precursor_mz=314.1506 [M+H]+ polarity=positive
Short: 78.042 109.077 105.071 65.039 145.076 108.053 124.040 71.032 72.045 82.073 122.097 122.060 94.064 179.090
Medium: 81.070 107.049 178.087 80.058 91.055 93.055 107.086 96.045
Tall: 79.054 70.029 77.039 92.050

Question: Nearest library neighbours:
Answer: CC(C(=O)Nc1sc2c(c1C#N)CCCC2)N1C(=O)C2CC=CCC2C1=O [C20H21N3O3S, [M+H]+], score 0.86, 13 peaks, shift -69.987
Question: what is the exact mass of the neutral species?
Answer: 313.1426
Question: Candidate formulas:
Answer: C10H19N9OS (0.0 ppm), C17H19N3O3 (+2.2 ppm), C13H23F3NO2P (+4.7 ppm); 35 CHNOPSFCl formulas within 10 ppm
Question: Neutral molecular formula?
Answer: C17H19N3O3
Question: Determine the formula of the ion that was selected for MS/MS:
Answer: C17H20N3O3+
Question: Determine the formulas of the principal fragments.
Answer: 79.054 C6H7+, 77.039 C6H5+, 70.029 C3H4NO+
Question: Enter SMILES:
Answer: CC(C(=O)NCc1ccccn1)N1C(=O)C2CC=CCC2C1=O
Question: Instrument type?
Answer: Bruker timsTOF Pro 2
Question: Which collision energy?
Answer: 60 eV
Question: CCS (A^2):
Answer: 169.3
